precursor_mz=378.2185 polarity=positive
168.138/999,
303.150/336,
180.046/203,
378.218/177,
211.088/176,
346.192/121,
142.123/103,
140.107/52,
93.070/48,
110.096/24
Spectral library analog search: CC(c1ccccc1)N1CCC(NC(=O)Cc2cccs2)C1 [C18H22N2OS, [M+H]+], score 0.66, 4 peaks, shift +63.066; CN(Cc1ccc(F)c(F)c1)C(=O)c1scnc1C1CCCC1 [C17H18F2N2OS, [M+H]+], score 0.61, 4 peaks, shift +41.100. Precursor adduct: [M+H]+. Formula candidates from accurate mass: C20H28FN3O3 (-0.7 ppm), C13H28FN9OS (-2.5 ppm), C22H32ClNO2 (-2.5 ppm), C15H28F5N3O2 (+2.8 ppm), C15H31N5O4S (+4.1 ppm); 23 CHNOPSFCl formulas within 5 ppm. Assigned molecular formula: C20H28FN3O3. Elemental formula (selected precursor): C20H29FN3O3+. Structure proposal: COCCN1C2CCC1CC(N(C)C(=O)c1ccc(NC(C)=O)c(F)c1)C2. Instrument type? Orbitrap ID-X. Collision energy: NCE 30%.
